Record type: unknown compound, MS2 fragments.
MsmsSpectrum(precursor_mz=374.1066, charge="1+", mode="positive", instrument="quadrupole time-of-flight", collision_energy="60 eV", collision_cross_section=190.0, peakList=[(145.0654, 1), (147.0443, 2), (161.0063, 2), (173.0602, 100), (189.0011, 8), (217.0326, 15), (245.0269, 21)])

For [M+H]+ the neutral molecule weighs 374.1066 - 1.0073 = 373.0993.
formula_candidates=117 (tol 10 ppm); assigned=C19H19NO5S; error=+2.5 ppm; rdbe=11
Main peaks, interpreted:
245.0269 C13H9O3S+, loss of C6H11NO2
217.0326 C12H9O2S+, loss of C7H11NO3
189.0011 C10H5O2S+, loss of C9H15NO3
Fragment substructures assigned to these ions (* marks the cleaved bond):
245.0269 *C(=O)c1ccc(-c2ccc3c(c2)OCCO3)s1
217.0326 *c1ccc(-c2ccc3c(c2)OCCO3)s1
Solution: 1-[5-(2,3-dihydro-1,4-benzodioxin-6-yl)thiophene-2-carbonyl]piperidine-3-carboxylic acid (C19H19NO5S), SMILES O=C(c1ccc(-c2ccc3c(c2)OCCO3)s1)N1CCCC(C(=O)O)C1.
